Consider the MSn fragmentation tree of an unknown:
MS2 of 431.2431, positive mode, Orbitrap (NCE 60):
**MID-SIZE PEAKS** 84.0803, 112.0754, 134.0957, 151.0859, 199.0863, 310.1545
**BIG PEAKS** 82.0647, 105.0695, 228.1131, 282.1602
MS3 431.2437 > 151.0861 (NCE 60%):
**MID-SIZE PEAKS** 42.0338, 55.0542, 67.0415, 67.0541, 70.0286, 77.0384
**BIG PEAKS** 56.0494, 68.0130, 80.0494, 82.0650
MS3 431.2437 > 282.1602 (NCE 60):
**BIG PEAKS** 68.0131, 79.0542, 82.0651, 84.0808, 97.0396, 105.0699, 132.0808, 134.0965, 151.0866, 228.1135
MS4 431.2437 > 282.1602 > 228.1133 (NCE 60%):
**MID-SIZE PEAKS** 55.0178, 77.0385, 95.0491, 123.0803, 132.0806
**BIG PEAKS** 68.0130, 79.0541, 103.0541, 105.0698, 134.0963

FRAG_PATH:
C26H31N4O2+ -(C18H20N2O)-> C8H11N2O+
C26H31N4O2+ -(C9H11NO)-> C17H20N3O+ -(C4H6)-> C13H14N3O+
Question: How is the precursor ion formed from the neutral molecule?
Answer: [M+H]+
Question: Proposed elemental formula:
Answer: C26H30N4O2
Question: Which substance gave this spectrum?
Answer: 1-[6-(3,5-dimethylphenoxy)pyrimidin-4-yl]-N-(2-phenylethyl)piperidine-4-carboxamide
Question: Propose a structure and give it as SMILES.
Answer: Cc1cc(C)cc(Oc2cc(N3CCC(C(=O)NCCc4ccccc4)CC3)ncn2)c1
